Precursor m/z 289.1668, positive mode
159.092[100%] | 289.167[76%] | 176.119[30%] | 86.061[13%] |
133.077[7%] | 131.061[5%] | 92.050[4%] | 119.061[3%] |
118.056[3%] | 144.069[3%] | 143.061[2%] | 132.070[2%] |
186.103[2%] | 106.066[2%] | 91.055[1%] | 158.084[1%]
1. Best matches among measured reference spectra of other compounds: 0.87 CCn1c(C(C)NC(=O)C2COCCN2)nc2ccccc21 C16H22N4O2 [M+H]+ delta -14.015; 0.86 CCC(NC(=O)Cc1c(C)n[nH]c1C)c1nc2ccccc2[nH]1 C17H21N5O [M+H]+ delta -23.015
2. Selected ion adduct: [M+H]+
3. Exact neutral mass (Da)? 288.1586
4. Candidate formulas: C8H20N10S (+0.7 ppm), C7H22ClFN8O (+2.1 ppm), C15H20N4O2 (+3.1 ppm), C12H24ClF3N2 (+5.2 ppm), C8H17FN10O (+8.5 ppm); 16 CHNOPSFCl formulas within 10 ppm
5. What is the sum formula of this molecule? C15H20N4O2
6. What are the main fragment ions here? 176.119 C10H14N3+, 159.092 C10H11N2+, 133.077 C8H9N2+, 131.061 C8H7N2+, 119.061 C7H7N2+, 86.061 C4H8NO+
7. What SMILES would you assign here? CC(NC(=O)C1COCCN1)c1nc2ccccc2n1C
8. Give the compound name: N-[1-(1-methyl-1H-1,3-benzodiazol-2-yl)ethyl]morpholine-3-carboxamide
9. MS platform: Bruker timsTOF Pro 2
10. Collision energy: 20/40/60 eV combined
11. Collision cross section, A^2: 166.7
